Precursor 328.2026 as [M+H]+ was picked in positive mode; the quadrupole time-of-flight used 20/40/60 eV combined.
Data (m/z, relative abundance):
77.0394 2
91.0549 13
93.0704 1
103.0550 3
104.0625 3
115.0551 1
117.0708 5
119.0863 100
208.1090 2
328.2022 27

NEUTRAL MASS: 327.1947
FRAGMENTS: 119.0863 C9H11+, 117.0708 C9H9+, 104.0625 C8H8+, 91.0549 C7H7+
DIAGNOSTIC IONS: 91.0549 = benzyl/tropylium
FORMULA: C19H25N3O2
GROUPS: carboxylic acid; tertiary amine; benzene ring; pyrrolidine; pyrazole
SMILES: Cc1cccc(C)c1CN1CC(C(=O)O)C(c2cnn(C)c2C)C1
